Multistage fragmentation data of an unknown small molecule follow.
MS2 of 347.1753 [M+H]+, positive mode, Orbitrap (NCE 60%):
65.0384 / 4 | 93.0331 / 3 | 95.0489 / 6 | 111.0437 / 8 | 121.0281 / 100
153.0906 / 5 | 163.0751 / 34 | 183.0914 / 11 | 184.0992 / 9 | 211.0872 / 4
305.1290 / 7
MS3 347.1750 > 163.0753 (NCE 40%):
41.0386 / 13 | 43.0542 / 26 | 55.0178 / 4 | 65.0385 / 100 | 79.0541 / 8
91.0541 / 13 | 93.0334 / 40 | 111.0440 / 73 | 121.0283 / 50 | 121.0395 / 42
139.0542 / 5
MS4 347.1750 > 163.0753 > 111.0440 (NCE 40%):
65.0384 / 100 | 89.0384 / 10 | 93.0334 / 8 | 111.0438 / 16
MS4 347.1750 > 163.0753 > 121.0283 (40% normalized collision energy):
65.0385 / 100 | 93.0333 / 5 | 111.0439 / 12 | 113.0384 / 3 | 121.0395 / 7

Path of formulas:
C22H23N2O2+ -(C12H12N2)-> C10H11O2+ -(C4H4)-> C6H7O2+
C22H23N2O2+ -(C12H12N2)-> C10H11O2+ -(C3H6)-> C7H5O2+
1. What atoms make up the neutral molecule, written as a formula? C22H22N2O2
2. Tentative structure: CCCOc1cccc(C(=O)Nc2ccc(Cc3ccncc3)cc2)c1
